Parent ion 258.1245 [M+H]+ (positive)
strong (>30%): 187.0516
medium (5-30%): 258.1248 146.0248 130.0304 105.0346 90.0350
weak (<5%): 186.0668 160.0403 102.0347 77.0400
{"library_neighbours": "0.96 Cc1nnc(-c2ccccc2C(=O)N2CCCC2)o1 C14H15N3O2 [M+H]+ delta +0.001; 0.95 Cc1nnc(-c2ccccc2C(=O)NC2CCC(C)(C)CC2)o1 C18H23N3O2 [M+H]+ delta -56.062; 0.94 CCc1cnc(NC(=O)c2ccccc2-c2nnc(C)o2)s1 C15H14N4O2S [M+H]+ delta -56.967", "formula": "C14H15N3O2", "smiles": "n1nc(-c2ccccc2C(=O)NCC2CC2)oc1C", "instrument": "Bruker timsTOF Pro 2", "collision_energy": "stepped 20/40/60 eV", "ccs": "159.1"}
